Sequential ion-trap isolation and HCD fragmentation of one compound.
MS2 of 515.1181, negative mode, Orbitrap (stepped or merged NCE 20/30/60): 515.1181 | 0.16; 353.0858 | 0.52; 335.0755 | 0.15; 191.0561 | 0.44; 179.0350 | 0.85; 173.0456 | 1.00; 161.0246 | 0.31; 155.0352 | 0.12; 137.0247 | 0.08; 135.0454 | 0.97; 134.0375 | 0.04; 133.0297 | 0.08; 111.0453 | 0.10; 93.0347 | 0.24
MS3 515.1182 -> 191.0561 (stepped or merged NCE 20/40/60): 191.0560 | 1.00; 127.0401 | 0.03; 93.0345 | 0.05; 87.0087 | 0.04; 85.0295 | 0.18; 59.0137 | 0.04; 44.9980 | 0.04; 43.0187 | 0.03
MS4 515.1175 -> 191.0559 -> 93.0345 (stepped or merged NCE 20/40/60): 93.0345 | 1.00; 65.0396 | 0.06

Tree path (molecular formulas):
C25H23O12- -(C18H12O6)-> C7H11O6- -(CH6O5)-> C6H5O-
ADDUCT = [M-H]-
FORMULA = C25H24O12
CLASS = Alcohols and polyols
SMILES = C(=O)(C=Cc1ccc(O)c(O)c1)OC1C(O)CC(O)(C(=O)O)CC1OC(=O)C=Cc1ccc(O)c(O)c1
MAIN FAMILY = Asteraceae
